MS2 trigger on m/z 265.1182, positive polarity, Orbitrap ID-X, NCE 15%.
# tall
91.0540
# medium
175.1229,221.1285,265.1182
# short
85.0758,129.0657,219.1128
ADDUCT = [M+H]+
FORMULA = C13H16N2O4
NEUTRAL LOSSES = CO2 (carbon dioxide) to 221.1285
SMILES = O=C(O)C1CN(C(=O)OCc2ccccc2)CCN1
